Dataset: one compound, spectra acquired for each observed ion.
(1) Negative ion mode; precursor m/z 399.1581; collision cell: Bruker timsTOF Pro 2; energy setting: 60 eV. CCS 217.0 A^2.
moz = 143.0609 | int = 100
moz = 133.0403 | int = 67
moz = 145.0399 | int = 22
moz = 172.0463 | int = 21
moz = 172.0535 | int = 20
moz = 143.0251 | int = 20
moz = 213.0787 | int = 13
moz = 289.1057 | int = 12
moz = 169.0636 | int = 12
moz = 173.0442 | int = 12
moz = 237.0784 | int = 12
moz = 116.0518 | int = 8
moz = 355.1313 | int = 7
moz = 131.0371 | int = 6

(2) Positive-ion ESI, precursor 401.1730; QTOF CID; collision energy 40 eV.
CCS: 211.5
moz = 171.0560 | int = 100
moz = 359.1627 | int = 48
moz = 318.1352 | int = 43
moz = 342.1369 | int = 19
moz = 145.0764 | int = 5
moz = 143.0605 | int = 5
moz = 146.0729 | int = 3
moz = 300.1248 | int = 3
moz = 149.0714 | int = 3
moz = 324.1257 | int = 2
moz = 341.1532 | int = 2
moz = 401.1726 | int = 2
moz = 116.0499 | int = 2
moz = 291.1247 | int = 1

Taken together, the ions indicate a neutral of 400.1654 from 399.1581 as [M-H]-; 400.1657 from 401.1730 as [M+H]+.
formula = C22H20N6O2
fragments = from the [M-H]- precursor, 355.1313 C20H15N6O-; 289.1057 C17H13N4O-; 237.0784 C13H9N4O-; 213.0787 C11H9N4O-; 143.0609 C9H7N2-
smiles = CC(=O)Nc1cc(C)nn1-c1ccc(NC(=O)c2ccc(-n3cccn3)cc2)cc1
